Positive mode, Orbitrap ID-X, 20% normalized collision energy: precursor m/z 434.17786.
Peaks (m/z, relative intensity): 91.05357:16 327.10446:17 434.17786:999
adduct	[M+H]+
formula	C24H21F2N5O
smiles	O=C(c1cc(F)ccc1F)N1CCC2(C1)Nc1cccnc1N=C2NCc1ccccc1
